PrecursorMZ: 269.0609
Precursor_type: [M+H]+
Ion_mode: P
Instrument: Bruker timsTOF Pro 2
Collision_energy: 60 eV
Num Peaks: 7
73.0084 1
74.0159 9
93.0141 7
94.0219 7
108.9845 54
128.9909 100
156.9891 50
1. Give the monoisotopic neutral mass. 268.0527
2. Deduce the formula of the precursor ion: C11H11ClFN4O+
3. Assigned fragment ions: 128.9909 C6H3ClF+; 94.0219 C6H3F+; 93.0141 C6H2F+
4. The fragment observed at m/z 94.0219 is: C6H3F+
5. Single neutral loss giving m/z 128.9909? C5H8N4O
6. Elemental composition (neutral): C11H10ClFN4O
7. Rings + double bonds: 8
8. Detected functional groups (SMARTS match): amide; benzene ring; aryl fluoride; aryl chloride
9. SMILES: Cc1nc(NC(=O)c2c(F)cccc2Cl)n(C)n1
